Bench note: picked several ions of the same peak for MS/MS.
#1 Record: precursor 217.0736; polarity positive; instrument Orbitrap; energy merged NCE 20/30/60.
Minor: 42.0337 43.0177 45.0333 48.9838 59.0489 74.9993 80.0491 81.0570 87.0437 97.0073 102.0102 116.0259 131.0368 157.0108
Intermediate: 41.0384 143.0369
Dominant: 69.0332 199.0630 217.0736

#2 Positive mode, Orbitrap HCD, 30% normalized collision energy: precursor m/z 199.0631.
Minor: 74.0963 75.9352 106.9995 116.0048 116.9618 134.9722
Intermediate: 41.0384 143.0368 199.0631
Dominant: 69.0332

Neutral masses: 216.0663 from 217.0736 as [M+H]+, 216.0664 from 199.0631 as [M+H-H2O]+.
- Best-fit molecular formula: C9H13ClN2O2
- Main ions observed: from the [M+H]+ precursor, 199.0630 C9H12ClN2O+, 143.0369 C6H8ClN2+, 131.0368 C5H8ClN2+, 69.0332 C4H5O+, 41.0384 C3H5+
- Which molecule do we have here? 3-(4-chloro-3,5-dimethyl-1H-pyrazol-1-yl)-2-methylpropanoic acid
- Any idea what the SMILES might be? Cc1nn(CC(C)C(=O)O)c(C)c1Cl
